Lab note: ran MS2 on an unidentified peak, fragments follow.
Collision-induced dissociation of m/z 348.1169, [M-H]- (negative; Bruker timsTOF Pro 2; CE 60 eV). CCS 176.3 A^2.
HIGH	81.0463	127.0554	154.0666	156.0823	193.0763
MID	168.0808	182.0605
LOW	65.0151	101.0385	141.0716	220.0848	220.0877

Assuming [M-H]-, subtracting the adduct gives 348.1169 + 1.0073 = 349.1242 Da for the neutral.
Of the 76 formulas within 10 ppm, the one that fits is C17H17F2N3O3 (+1.1 ppm, RDBE 10).
The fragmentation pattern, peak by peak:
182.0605 C12H8NO-, loss of C5H8F2N2O2
156.0823 C11H10N-, loss of C6H6F2N2O3
154.0666 C11H8N-, loss of C6H8F2N2O3
127.0554 C10H7-, loss of C7H9F2N3O3
81.0463 C4H5N2-, loss of C13H11F2NO3
Q: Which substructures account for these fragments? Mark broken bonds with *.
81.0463 *c1cnn(C)c1*
Record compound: 5-{[(3,3-difluoro-1-phenylcyclobutyl)methyl]carbamoyl}-1-methyl-1H-pyrazole-4-carboxylic acid [C17H17F2N3O3] Cn1ncc(C(=O)O)c1C(=O)NCC1(c2ccccc2)CC(F)(F)C1
